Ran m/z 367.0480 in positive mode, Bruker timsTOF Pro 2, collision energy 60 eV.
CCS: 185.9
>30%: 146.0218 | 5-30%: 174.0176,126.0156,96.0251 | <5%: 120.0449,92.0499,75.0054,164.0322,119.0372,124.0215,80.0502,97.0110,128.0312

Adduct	[M+H]+
Formula	C15H9F3N4O2S
Fragments	146.0218 C6H3F3N+
Smiles	O=C(Nc1nnc(C=Cc2ccco2)s1)c1ccc(C(F)(F)F)nc1
